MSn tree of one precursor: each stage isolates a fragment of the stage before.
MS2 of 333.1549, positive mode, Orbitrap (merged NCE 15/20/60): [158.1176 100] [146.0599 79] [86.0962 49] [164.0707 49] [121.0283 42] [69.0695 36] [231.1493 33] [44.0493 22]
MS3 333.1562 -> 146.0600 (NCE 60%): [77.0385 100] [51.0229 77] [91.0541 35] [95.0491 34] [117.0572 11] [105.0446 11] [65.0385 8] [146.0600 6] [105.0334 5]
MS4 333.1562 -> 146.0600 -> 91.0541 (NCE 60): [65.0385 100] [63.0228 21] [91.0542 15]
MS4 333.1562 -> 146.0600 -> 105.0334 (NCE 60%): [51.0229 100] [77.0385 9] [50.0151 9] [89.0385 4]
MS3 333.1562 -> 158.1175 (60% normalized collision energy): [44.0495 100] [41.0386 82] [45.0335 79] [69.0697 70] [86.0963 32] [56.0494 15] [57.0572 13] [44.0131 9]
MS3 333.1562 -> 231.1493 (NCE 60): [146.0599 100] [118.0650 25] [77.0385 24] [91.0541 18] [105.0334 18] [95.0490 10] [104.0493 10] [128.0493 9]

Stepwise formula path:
C16H21N4O4+ -(C8H5N3O2)-> C8H16NO2+
Adduct	[M+H]+
Formula	C16H20N4O4
Smiles	CCC(C)C(NC(=O)C(C)n1nnc2ccccc2c1=O)C(=O)O
Name	EiM07-17605
